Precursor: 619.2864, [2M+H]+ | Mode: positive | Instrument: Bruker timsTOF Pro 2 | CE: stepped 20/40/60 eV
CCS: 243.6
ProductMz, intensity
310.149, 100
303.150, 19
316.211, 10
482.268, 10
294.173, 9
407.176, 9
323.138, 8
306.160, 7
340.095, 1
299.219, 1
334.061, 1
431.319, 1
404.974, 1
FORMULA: C16H23NO3S
PRECURSOR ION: C32H47N2O6S2+
FRAGMENTS: 310.149 C16H24NO3S+
RDBE: 6
